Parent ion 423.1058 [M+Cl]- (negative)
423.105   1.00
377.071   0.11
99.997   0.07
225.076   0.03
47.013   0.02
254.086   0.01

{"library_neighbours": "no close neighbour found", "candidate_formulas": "C11H17FN10O5 (-0.9 ppm), C11H22F6N4O2S (-0.9 ppm), C17H24O10 (-1.4 ppm), C13H21ClN8O4 (-2.7 ppm); 66 CHNOPSFCl formulas within 5 ppm", "formula": "C17H24O10", "rdbe": "6", "class": "Terpene glycosides", "groups": "ester; ketone; alcohol; methoxy; glycoside", "smiles": "COC(=O)C1=COC(OC2OC(CO)C(O)C(O)C2O)C2C(C)CC(=O)C12", "name": "Verbenalin", "instrument": "Orbitrap ID-X, MSn scans merged into one pseudo-MS2", "collision_energy": "stepped or merged NCE 15/20/40/60"}
